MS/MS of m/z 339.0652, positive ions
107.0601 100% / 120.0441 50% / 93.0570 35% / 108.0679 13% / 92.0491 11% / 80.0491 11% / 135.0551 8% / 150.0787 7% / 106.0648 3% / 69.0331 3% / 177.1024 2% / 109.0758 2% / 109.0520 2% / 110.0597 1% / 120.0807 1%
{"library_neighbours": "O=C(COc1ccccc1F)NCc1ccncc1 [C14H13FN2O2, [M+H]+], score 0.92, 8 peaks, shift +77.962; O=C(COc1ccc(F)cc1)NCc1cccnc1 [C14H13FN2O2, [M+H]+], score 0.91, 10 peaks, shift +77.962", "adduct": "[M+H]+", "neutral_mass": "338.0589", "formula": "C16H16Cl2N2O2", "rdbe": "9", "groups": "amide; benzene ring; pyridine; aryl chloride", "smiles": "Clc1ccc(OCCCC(=O)NCc2ccncc2)c(Cl)c1", "instrument": "Orbitrap ID-X", "collision_energy": "NCE 60"}
